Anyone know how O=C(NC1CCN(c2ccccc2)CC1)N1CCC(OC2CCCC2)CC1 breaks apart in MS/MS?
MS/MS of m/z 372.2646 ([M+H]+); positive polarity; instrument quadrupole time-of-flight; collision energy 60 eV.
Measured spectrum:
# +++ (over 30%)
160.113 [C11H14N+],132.082 [C9H10N+],84.082 [C5H10N+],106.066 [C7H8N+]
# ++ (5 to 30%)
158.098 [C11H12N+],104.050 [C7H6N+],118.066 [C8H8N+],203.119 [C12H15N2O+],145.089 [C10H11N+],128.071 [C6H10NO2+]
# + (up to 5%)
77.040 [C6H5+],130.066 [C9H8N+]
Ion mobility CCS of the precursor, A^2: 201.2
